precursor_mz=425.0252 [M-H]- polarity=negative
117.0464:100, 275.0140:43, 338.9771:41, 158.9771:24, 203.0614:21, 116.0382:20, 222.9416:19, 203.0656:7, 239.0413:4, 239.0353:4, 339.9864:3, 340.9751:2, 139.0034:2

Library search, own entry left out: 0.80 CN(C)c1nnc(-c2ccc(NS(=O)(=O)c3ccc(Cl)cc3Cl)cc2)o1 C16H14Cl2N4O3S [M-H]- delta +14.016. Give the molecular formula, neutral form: C17H16Cl2N4O3S. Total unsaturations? 11. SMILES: Cc1c(Cl)cc(S(=O)(=O)Nc2ccc(-c3nnc(N(C)C)o3)cc2)cc1Cl. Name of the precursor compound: 3,5-dichloro-N-{4-[5-(dimethylamino)-1,3,4-oxadiazol-2-yl]phenyl}-4-methylbenzene-1-sulfonamide. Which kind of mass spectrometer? Bruker timsTOF Pro 2. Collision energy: 60 eV. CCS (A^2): 202.9.
